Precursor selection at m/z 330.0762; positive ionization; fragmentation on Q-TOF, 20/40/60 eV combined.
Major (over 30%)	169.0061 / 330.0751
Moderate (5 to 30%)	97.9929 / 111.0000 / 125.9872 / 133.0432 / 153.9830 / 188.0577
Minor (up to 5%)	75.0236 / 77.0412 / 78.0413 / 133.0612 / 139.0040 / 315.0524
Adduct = [M+H]+
Formula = C15H12ClN5O2
Smiles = n1nncn1-c1ccc(NC(=O)c2cc(Cl)ccc2OC)cc1
